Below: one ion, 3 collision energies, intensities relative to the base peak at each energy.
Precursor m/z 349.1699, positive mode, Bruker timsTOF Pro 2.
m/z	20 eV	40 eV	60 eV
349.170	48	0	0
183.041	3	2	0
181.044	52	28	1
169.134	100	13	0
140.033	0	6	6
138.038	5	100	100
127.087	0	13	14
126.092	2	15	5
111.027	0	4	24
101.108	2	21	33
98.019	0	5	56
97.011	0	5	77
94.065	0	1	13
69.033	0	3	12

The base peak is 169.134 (C9H17N2O+) when the collision energy is low and 138.038 (C7H8NS+) when it is high.
1. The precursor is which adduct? [M+H]+
2. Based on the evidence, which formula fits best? C17H24N4O2S
3. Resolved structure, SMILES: n1c(C2CC2)csc1CNC(=O)N1CCCN(C(=O)C2CC2)CC1
